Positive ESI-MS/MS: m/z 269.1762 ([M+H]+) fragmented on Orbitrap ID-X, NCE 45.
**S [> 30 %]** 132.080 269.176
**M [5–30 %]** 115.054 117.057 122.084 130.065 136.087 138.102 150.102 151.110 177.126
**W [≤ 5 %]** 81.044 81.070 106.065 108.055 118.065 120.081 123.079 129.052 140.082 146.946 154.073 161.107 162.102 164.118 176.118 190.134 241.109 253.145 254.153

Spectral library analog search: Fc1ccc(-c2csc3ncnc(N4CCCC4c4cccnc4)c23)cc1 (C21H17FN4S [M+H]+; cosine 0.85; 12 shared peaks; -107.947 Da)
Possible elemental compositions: C16H20N4 (+0.5 ppm), C12H25FO5 (+1.2 ppm), C8H24N6O2S (+2.9 ppm), C13H21FN4O (-3.8 ppm)
What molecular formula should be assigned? C16H20N4
Annotated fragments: 151.110 C8H13N3+; 150.102 C8H12N3+; 138.102 C7H12N3+; 136.087 C7H10N3+; 132.080 C9H10N+; 130.065 C9H8N+; 117.057 C8H7N+; 115.054 C9H7+
2D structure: CC(C)c1cc(N2CCCC2c2cccnc2)ncn1
